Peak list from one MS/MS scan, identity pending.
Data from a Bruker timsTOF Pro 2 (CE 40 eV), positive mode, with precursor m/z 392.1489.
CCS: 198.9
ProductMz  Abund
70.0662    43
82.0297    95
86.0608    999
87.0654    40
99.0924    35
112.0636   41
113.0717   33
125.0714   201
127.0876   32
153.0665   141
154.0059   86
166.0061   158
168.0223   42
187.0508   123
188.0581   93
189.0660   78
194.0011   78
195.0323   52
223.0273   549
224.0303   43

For [M+H]+ the neutral molecule weighs 392.1489 - 1.0073 = 391.1416.
Filtering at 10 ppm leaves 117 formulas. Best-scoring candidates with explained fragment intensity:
C13H19F2N7O5 +0.1 ppm, 100%
C18H22ClN5O3 +1.3 ppm, 99%
C17H22N5O4P +1.7 ppm, 100%
Although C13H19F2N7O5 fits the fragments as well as C18H22ClN5O3 does, the formula is C18H22ClN5O3 (+1.3 ppm, RDBE 10).
Working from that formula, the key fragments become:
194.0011 C9H5ClNO2+, loss of C9H18N4O
166.0061 C8H5ClNO+, loss of C10H18N4O2
154.0059 C7H5ClNO+, loss of C11H18N4O2
86.0608 C4H8NO+, loss of C14H15ClN4O2
70.0662 C4H8N+, loss of C14H15ClN4O3
Fragment-to-structure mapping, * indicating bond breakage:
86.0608 *CC(=O)N(C)C
So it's CN(C)C(=O)Cn1cc(C(=O)Nc2cc(Cl)ccc2OCC2CCC2)nn1, which fits C18H22ClN5O3.
